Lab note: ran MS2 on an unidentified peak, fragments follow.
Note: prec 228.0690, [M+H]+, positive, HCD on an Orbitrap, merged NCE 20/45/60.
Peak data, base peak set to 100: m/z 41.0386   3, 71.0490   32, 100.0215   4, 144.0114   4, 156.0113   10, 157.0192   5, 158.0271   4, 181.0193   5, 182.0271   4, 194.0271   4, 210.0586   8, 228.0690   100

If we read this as [M+H]+, the neutral should be 228.0690 - 1.0073 = 227.0617 Da.
Candidate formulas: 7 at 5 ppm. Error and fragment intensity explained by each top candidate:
C10H13NO3S +0.5 ppm, 100%
C8H7F2N5O -0.6 ppm, 91%
C5H14ClN5OS +4.2 ppm, 58%
C10H13NO3S explains m/z 100.0215 as C4H6NS+, a fragment for which C8H7F2N5O has no subformula.
Formula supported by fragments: C10H13NO3S, +0.5 ppm, RDBE 5.
Here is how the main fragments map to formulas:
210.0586 C10H12NO2S+, loss of water (H2O)
194.0271 C9H8NO2S+, loss of CH6O
182.0271 C8H8NO2S+, loss of C2H6O
181.0193 C8H7NO2S+, loss of C2H7O
158.0271 C6H8NO2S+, loss of C4H6O
157.0192 C6H7NO2S+, loss of C4H7O
156.0113 C6H6NO2S+, loss of C4H8O
144.0114 C5H6NO2S+, loss of C5H8O
71.0490 C4H7O+, loss of C6H7NO2S
Substructures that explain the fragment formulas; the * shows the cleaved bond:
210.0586 *C(=O)c1sc(C2CCCOC2)nc1C
194.0271 *C(=O)c1sc(C2CCCOC2)nc1*
158.0271 *C(*)c1nc(C)c(C(=O)O)s1
157.0192 *C(*)c1nc(C)c(C(=O)O)s1
Formula C10H13NO3S - structure c1(C2CCCOC2)nc(C)c(C(=O)O)s1.
